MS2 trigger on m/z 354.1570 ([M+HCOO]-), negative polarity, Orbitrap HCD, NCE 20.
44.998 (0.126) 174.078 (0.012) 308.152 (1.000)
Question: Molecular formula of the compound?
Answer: C17H19N5O
Question: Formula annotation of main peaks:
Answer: 308.152 C17H18N5O-
Question: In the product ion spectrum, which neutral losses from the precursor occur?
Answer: CH2O2 (formic acid from the adduct) to 308.152
Question: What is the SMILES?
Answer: c1(NCCc2cccc(OC)c2)cc(-n2ccnc2C)ncn1
